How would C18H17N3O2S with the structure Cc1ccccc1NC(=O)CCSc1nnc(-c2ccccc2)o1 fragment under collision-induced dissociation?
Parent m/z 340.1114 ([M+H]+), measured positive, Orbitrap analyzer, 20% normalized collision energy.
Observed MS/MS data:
30-100%: 162.0911
5-30%: 205.0431 / 233.0382
0-5%: 102.0005
